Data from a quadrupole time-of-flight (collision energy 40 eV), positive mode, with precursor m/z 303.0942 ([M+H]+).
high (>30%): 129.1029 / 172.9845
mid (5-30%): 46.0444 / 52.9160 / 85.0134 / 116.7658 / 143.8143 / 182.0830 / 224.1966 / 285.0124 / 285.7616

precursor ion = C11H19N4O2S2+
formula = C11H18N4O2S2
rdbe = 5
name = 2-{N-methyl-2-[(5-methyl-1,3,4-thiadiazol-2-yl)sulfanyl]acetamido}-N-propylacetamide
smiles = CCCNC(=O)CN(C)C(=O)CSc1nnc(C)s1
